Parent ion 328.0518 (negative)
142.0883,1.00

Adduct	[M-H]-
Neutral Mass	329.0585
Formula	C15H17Cl2NO3
Smiles	O=C(Cc1c(Cl)cccc1Cl)NC1(C(=O)O)CCCCC1
Instrument	Bruker timsTOF Pro 2
Collision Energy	60 eV
Ccs	175.5
